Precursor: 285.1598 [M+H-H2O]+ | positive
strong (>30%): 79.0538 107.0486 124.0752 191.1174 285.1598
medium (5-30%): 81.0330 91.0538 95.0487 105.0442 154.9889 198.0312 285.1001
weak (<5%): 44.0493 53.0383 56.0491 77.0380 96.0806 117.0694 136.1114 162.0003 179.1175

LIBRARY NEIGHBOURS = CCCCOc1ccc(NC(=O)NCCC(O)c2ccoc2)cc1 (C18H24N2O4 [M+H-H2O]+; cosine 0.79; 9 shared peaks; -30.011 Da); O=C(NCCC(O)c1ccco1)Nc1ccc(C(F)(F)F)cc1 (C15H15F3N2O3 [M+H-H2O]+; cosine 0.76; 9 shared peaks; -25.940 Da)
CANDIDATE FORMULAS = C17H22N2O3 (+0.2 ppm), C13H26F3O2P (+2.8 ppm), C12H25F3N2OS (-2.9 ppm), C12H23ClN6O (+3.0 ppm), C14H23FN2O4 (-3.6 ppm); 12 CHNOPSFCl formulas within 5 ppm
FORMULA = C17H22N2O3
FRAGMENTS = 191.1174 C11H15N2O+; 136.1114 C9H14N+; 124.0752 C7H10NO+; 107.0486 C7H7O+; 95.0487 C6H7O+; 91.0538 C7H7+; 81.0330 C5H5O+; 79.0538 C6H7+
SMILES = O=C(NCCCc1ccccc1)NCCC(O)c1ccoc1
INSTRUMENT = Orbitrap ID-X
COLLISION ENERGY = stepped or merged NCE 15/20/60
